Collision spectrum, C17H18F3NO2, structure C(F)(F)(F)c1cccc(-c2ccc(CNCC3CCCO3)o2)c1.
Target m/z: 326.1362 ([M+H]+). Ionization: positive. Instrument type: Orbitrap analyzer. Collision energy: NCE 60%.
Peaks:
big peaks [above 30% of base peak]:
177.0510 [C11H7F2+]; 225.0523 [C12H8F3O+]
mid-size peaks [5-30%]:
128.0618 [C10H8+]; 173.0208
small peaks [below 5%]:
197.0572 [C11H8F3+]; 205.0461 [C12H7F2O+]
